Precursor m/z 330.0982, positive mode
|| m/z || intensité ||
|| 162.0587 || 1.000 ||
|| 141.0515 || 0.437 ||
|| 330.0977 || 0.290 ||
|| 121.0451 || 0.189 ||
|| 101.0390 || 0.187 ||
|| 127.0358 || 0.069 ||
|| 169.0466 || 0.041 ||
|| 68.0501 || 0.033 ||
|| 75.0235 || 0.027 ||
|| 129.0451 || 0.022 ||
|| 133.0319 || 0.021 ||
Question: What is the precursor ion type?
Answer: [M+H]+
Question: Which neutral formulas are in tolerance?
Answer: C15H17F2NO3S (+3.7 ppm), C13H14F3N5S (-3.9 ppm), C12H22Cl2FN3S (+4.2 ppm); 61 CHNOPSFCl formulas within 10 ppm
Question: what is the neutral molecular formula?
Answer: C15H17F2NO3S
Question: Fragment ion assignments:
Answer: 162.0587 C6H12NO2S+, 141.0515 C8H7F2+, 127.0358 C7H5F2+, 121.0451 C8H6F+, 101.0390 C8H5+
Question: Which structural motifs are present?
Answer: amide, sulfone, benzene ring, pyrrolidine, aryl fluoride
Question: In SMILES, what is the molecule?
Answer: O=C(CCc1cc(F)ccc1F)N1CC2CCS(=O)(=O)C2C1
Question: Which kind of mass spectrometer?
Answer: Bruker timsTOF Pro 2
Question: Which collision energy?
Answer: stepped 20/40/60 eV
Question: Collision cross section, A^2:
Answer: 170.8
